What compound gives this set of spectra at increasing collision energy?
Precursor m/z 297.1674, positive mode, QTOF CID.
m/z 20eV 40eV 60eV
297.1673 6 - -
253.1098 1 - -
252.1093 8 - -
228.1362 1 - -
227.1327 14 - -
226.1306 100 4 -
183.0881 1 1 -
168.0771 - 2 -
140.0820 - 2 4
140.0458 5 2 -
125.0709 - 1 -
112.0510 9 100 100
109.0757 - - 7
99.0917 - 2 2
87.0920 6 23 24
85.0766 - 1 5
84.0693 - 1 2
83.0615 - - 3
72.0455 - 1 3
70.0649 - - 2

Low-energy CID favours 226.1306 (C9H16N5O2+), whereas high-energy CID favours 112.0510 (C4H6N3O+).
1. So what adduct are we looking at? [M+H]+
2. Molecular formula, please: C12H20N6O3
3. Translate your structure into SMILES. CCNC(=O)N1CCN(C(=O)Cn2ncn(C)c2=O)CC1
